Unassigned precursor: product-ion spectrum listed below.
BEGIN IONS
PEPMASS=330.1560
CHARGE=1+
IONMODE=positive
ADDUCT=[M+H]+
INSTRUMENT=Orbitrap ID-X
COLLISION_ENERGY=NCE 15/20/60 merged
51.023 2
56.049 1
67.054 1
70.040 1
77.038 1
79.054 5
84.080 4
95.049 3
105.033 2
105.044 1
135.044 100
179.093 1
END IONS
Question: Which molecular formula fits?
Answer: C16H19N5O3
Question: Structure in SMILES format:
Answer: O=C(NCc1ccc2c(c1)OCO2)N1CCC(n2nccn2)CC1
